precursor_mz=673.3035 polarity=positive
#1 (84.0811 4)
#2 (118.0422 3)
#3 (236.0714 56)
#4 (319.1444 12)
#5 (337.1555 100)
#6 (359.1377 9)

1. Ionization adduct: [2M+H]+
2. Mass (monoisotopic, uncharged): 336.1474
3. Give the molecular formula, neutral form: C20H20N2O3
4. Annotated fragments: 337.1555 C20H21N2O3+; 319.1444 C20H19N2O2+; 236.0714 C15H10NO2+; 84.0811 C5H10N+
5. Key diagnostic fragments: 84.0811 = tetrahydropyridinium (piperidine type)
6. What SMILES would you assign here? N#Cc1cccc(OCc2cccc(C(=O)N3CCCC(O)C3)c2)c1
7. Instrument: Bruker timsTOF Pro 2
8. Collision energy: stepped 20/40/60 eV
9. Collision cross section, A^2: 249.8
